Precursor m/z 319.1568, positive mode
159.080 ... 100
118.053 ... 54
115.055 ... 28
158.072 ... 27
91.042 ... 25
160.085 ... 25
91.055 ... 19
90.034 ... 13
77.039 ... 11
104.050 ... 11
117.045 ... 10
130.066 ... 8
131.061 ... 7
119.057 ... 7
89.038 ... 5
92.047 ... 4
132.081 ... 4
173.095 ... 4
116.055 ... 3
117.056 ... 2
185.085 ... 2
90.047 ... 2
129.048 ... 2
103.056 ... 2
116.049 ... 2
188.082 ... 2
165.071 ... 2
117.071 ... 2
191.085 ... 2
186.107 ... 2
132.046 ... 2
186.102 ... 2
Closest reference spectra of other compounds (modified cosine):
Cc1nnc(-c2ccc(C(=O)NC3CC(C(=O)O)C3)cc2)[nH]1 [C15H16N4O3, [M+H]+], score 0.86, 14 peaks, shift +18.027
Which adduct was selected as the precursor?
[M+H]+
Which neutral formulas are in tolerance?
C11H20ClFN8 (+3.7 ppm), C19H18N4O (+4.6 ppm), C15H23FO6 (+5.2 ppm), C17H28Cl2O (-6.9 ppm), C12H15FN10 (+9.4 ppm); 38 CHNOPSFCl formulas within 10 ppm
Suggest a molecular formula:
C19H18N4O
Suggested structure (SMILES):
Cc1nnc(-c2ccc(C(=O)NC3(c4ccccc4)CC3)cc2)[nH]1
Instrument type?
Bruker timsTOF Pro 2
Energy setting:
60 eV
Collision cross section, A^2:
191.2
